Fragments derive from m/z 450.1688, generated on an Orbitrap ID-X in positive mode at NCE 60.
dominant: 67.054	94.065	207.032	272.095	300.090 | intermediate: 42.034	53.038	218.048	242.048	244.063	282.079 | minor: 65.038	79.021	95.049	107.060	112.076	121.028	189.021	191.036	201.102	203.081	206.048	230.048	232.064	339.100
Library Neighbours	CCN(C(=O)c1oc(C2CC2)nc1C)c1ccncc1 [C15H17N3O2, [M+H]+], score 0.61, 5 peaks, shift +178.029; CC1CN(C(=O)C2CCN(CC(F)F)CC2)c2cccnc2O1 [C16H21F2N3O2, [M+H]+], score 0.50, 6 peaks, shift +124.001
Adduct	[M+H]+
Neutral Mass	449.1619
Candidate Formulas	C16H28ClN7O4S (+0.7 ppm), C24H24ClN5O2 (-0.7 ppm), C14H27N9O4S2 (-2.7 ppm), C13H25F6N3O7 (+4.1 ppm), C22H23ClF3N5 (+4.7 ppm); 100 CHNOPSFCl formulas within 5 ppm
Formula	C24H24ClN5O2
Precursor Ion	C24H25ClN5O2+
Fragments	300.090 C16H15ClN3O+, 272.095 C15H15ClN3+, 94.065 C6H8N+, 67.054 C5H7+, 53.038 C4H5+
Smiles	c1cc(NC(=O)C2CCCN(c3ccc(-c4ccc(Cl)cc4)nn3)C2)ccc1NC(C)=O
